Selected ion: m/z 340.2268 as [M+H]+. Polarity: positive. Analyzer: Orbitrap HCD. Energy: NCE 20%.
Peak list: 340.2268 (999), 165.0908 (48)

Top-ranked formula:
C22H29NO2
Report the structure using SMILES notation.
CC1CC(C)CN(CC(O)COc2ccc(-c3ccccc3)cc2)C1
